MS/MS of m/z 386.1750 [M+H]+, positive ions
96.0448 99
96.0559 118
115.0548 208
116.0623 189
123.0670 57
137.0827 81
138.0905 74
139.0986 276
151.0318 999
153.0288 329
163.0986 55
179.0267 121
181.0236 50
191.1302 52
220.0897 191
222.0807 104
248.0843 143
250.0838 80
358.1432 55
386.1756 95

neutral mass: 385.1669
candidate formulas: C20H24ClN5O (+2.0 ppm), C13H26F2N5O4P (-3.4 ppm), C12H28ClN7O3S (+3.7 ppm), C18H20FN7O2 (+3.8 ppm), C11H28N7O4PS (+4.2 ppm); 82 CHNOPSFCl formulas within 10 ppm
formula: C20H24ClN5O
smiles: CN(Cc1nccc(N)n1)C1CCN(C(=O)C2(c3cccc(Cl)c3)CC2)C1
instrument: Bruker timsTOF Pro 2
collision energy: 40 eV
ccs: 183.7
